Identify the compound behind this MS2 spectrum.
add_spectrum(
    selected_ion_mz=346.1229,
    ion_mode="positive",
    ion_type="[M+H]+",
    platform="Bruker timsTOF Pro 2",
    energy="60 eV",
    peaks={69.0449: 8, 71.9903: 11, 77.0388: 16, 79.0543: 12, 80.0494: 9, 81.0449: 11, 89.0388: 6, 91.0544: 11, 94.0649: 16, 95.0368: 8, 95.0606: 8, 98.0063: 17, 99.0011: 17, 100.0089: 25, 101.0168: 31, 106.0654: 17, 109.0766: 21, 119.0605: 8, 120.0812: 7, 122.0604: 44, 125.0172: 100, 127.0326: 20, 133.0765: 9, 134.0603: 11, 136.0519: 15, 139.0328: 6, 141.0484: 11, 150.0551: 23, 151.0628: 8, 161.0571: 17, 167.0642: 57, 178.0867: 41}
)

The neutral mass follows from [M+H]+ as 346.1229 - 1.0073 = 345.1156 Da.
Of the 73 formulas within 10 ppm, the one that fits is C17H19N3O3S (+2.6 ppm, RDBE 10).
Working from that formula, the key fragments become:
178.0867 C10H12NO2+, loss of C7H8N2OS
167.0642 C8H11N2S+, loss of C9H9NO3
150.0551 C8H8NO2+, loss of C9H12N2OS
125.0172 C5H5N2S+, loss of C12H15NO3
122.0604 C7H8NO+, loss of C10H12N2O2S
101.0168 C3H5N2S+, loss of C14H15NO3
100.0089 C3H4N2S+, loss of C14H16NO3
Product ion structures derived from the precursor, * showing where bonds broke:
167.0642 *C(C)Sc1nccn1C1CC1
150.0551 *Nc1ccc2c(c1)OCCO2
125.0172 *C(C)Sc1nccn1*
101.0168 *Sc1nccn1*
The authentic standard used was 2-[(1-cyclopropyl-1H-imidazol-2-yl)sulfanyl]-N-(2,3-dihydro-1,4-benzodioxin-6-yl)propanamide, C17H19N3O3S, SMILES CC(Sc1nccn1C1CC1)C(=O)Nc1ccc2c(c1)OCCO2.
